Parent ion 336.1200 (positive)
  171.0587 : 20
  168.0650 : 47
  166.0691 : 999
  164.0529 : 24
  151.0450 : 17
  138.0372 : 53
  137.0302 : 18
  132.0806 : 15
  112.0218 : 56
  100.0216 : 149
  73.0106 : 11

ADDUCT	[M+H]+
FORMULA	C16H21N3OS2
FRAGMENTS	166.0691 C9H12NS+, 138.0372 C7H8NS+, 112.0218 C5H6NS+, 100.0216 C4H6NS+
SMILES	c1(C2(NC(=O)CCc3scnc3C)CCCC2)nc(C)cs1
INSTRUMENT	Bruker timsTOF Pro 2
COLLISION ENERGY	40 eV
CCS	171.2
